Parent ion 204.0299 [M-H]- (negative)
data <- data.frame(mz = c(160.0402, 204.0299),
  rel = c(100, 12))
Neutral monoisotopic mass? 205.0375
Candidate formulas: C8H9F2NOS (-0.6 ppm), C10H7NO4 (-1.6 ppm), C5H7F4NO3 (+4.7 ppm); 4 CHNOPSFCl formulas within 5 ppm
Composition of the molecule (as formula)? C10H7NO4
Key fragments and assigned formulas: 160.0402 C9H6NO2-
What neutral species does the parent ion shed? CO2 (carbon dioxide) to 160.0402
Compound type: Hydroxycinnamic acids and derivatives
Candidate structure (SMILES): N#CC(=Cc1ccc(O)c(O)c1)C(=O)O
Annotated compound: AG 30
Instrument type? Orbitrap ID-X
CE: NCE 15
